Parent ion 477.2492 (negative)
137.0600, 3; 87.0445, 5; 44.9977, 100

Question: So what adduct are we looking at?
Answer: [M+HCOO]-
Question: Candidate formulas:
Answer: C25H36O6 (-0.4 ppm), C16H38FN4O6P (-0.7 ppm), C20H37ClN4O4 (+1.5 ppm), C16H35F3N6O2S (+3.6 ppm); 40 CHNOPSFCl formulas within 5 ppm
Question: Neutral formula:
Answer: C25H36O6
Question: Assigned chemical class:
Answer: Hydroxysteroids
Question: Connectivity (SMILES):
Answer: CCCC(=O)OC1(C(=O)CO)CCC2C3CCC4=CC(=O)CCC4(C)C3C(O)CC21C
Question: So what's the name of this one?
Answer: hydrocortisone butyrate
Question: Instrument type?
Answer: Orbitrap ID-X
Question: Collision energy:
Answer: 60% (normalized)
